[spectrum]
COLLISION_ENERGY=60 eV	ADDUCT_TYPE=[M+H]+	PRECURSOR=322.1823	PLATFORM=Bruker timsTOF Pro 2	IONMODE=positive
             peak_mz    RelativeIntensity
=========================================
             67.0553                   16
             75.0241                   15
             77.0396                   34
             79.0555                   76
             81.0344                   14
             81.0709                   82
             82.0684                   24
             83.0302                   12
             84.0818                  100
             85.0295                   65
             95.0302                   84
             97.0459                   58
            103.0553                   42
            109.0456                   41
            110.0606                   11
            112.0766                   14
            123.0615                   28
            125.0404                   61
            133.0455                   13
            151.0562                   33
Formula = C18H24FNO3
Smiles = O=C(CCC1CCCO1)N1CCC(Oc2ccc(F)cc2)CC1
